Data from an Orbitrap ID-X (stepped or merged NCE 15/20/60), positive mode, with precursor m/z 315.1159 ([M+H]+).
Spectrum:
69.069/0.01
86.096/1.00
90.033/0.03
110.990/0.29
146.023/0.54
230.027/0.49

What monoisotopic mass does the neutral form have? 314.1089. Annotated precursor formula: C17H19N2O2S+. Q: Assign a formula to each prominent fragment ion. 230.027 C12H8NO2S+, 146.023 C8H4NO2+, 86.096 C5H12N+. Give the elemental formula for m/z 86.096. C5H12N+. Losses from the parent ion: C5H11N (piperidine) to 230.027. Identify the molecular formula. C17H18N2O2S. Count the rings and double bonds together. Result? 10. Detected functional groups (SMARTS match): amide, benzene ring, piperidine, thiophene. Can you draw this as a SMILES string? O=C(Nc1ccccc1C(=O)N1CCCCC1)c1cccs1.
